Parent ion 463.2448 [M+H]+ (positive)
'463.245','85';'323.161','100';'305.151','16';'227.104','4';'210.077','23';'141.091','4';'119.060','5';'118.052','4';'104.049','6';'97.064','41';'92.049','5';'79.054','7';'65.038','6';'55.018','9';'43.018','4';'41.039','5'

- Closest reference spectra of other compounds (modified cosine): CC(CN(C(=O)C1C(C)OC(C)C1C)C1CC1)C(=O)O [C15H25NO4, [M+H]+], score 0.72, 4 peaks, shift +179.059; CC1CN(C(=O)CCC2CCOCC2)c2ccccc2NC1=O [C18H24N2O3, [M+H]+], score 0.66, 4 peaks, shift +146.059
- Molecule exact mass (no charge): 462.2379
- State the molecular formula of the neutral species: C25H30N6O3
- What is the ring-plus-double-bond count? 14
- Write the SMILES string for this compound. Nc1ccc(-c2nc(N3CC4CCC(C3)O4)c3cnn(C4CCC5(CC4)OCCO5)c3n2)cc1
- Instrument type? Orbitrap ID-X, MSn scans merged into one pseudo-MS2
- Collision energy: merged NCE 20/40/60
